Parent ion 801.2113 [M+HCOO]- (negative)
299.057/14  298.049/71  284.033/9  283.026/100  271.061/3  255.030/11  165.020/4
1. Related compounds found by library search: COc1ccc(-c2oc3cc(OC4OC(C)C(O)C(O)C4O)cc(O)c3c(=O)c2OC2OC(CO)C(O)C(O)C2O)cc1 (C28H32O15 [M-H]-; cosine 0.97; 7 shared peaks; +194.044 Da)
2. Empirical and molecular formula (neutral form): C33H40O20
3. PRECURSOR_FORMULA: C34H41O22-
4. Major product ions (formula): 299.057 C16H11O6-; 298.049 C16H10O6-
5. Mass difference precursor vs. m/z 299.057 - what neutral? C18H30O16
6. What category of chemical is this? Flavonoids
7. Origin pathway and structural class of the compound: Shikimates and Phenylpropanoids > Flavonoids
8. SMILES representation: c1(OC2OC(CO)C(O)C(O)C2O)ccc(-c2oc3cc(OC)cc(O)c3c(=O)c2OC2OC(CO)C(O)C(O)C2OC2OCC(O)(CO)C2O)cc1
9. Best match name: Complanatoside b
10. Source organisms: Astragalus complanatus
11. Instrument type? Orbitrap ID-X
12. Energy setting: NCE 60
